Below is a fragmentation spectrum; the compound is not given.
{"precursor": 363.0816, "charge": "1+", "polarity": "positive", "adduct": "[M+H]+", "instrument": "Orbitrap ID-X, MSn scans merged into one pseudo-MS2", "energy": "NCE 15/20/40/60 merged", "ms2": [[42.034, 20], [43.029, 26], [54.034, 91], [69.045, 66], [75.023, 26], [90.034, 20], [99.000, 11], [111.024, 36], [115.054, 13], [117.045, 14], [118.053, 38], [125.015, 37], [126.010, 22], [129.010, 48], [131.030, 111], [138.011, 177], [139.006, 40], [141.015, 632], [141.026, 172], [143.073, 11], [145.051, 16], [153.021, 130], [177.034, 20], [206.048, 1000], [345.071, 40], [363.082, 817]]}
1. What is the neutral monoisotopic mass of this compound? 362.0746
2. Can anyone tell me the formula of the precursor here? C17H14ClF2N4O+
3. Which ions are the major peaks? 206.048 C10H9ClN3+; 141.015 C7H3F2O+; 54.034 C3H4N+
4. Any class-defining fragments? 125.015 = chlorobenzyl
5. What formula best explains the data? C17H13ClF2N4O
6. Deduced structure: O=C(NCCc1nc(-c2ccc(Cl)cc2)n[nH]1)c1cc(F)cc(F)c1
